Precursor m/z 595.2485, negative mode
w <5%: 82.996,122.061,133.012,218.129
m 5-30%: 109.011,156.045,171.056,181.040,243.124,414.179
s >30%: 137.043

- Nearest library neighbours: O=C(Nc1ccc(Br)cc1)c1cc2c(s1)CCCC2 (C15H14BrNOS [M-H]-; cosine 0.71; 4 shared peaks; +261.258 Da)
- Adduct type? [M-H]-
- Neutral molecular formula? C33H36N6O3S
- Elemental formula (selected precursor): C33H35N6O3S-
- Interpreted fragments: 109.011 C6H5S-, 82.996 C4H3S-
- Which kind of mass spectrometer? Orbitrap ID-X
- Which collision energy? NCE 60
